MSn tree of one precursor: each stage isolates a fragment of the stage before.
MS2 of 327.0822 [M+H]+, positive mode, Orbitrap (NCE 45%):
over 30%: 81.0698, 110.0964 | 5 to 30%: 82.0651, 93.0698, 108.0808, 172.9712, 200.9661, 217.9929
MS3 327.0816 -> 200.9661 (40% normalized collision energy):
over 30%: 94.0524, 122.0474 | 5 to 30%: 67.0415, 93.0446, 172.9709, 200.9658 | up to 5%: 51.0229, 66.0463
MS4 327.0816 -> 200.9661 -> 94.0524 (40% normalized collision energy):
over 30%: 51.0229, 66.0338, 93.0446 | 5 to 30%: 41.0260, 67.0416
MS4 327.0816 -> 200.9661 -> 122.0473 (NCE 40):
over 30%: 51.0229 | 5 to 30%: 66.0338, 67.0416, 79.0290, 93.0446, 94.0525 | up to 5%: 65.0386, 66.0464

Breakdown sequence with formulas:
C13H20BrN4O+ -(C7H14N2)-> C6H6BrN2O+ -(CBrO)-> C5H6N2+
C13H20BrN4O+ -(C7H14N2)-> C6H6BrN2O+ -(Br)-> C6H6N2O+
{"formula": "C13H19BrN4O", "smiles": "Cn1ncc(Br)c1CC(=O)NC12CCCC1NCC2"}
